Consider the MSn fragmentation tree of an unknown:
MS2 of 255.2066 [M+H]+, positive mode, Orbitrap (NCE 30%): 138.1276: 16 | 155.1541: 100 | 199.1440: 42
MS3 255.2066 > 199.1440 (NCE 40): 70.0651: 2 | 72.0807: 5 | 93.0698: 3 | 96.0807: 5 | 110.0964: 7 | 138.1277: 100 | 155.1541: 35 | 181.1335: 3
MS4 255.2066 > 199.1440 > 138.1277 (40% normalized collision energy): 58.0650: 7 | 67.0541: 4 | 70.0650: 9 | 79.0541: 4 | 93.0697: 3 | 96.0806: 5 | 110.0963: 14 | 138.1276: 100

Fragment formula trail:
C14H27N2O2+ -(C4H8)-> C10H19N2O2+ -(CH3NO2)-> C9H16N+
- Determine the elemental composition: C14H26N2O2
- Connectivity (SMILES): N1CCCC2(CCCCN2C(=O)OC(C)(C)C)C1
